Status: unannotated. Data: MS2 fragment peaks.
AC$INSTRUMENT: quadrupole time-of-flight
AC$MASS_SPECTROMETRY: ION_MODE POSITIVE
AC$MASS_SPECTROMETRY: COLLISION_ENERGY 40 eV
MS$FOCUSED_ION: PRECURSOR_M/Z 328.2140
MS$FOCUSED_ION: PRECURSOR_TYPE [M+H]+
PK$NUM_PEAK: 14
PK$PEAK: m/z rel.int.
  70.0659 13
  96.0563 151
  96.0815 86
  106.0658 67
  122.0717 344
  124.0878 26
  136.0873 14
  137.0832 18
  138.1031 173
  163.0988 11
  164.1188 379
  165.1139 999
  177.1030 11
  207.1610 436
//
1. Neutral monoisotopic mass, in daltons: 327.2059
2. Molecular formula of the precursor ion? C18H26N5O+
3. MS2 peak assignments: 207.1610 C11H19N4+, 165.1139 C8H13N4+, 164.1188 C9H14N3+, 138.1031 C7H12N3+, 122.0717 C6H8N3+
4. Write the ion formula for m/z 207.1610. C11H19N4+
5. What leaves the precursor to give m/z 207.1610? C7H7NO
6. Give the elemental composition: C18H25N5O
7. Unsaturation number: 9
8. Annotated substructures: amide; tertiary amine; benzene ring; piperidine
9. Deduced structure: CC(C)n1cnnc1C1CCCN(CC(=O)Nc2ccccc2)C1
